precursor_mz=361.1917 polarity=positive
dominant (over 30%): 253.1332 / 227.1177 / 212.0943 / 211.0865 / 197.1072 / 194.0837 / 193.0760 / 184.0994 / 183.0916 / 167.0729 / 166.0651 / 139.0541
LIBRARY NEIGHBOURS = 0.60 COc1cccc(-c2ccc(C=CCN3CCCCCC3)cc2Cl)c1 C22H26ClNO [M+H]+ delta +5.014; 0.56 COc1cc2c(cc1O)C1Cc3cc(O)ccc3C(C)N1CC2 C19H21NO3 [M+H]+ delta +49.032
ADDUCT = [M+H]+
CANDIDATE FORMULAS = C12H29FN4O5S (+0.4 ppm), C20H25FN2O3 (-1.4 ppm), C13H22F2N8O2 (+2.9 ppm); 28 CHNOPSFCl formulas within 5 ppm
FORMULA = C20H25FN2O3
PRECURSOR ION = C20H26FN2O3+
CLASS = Benzenoids > Benzene and substituted derivatives > Styrenes
SMILES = CNc1ccc(C=Cc2ccc(OCCOCCOCCF)nc2)cc1
NAME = Flobetapir
INSTRUMENT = Orbitrap ID-X, MSn scans merged into one pseudo-MS2
COLLISION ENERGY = stepped or merged NCE 20/30/40/60
